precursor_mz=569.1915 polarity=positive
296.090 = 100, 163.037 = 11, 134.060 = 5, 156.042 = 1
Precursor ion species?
[2M+Na]+
Best-fit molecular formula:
C15H15NO4
Main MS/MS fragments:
296.090 C15H15NNaO4+, 134.060 C8H8NO+
What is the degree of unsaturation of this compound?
9
Functional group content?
carboxylic acid; amide; benzene ring; furan
Connectivity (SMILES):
CCc1ccc(C(=O)N(C)c2ccccc2C(=O)O)o1
Compound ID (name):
2-(N-methyl-5-ethylfuran-2-amido)benzoic acid
Instrument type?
Bruker timsTOF Pro 2
Collision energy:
stepped 20/40/60 eV
Collision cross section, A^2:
222.1
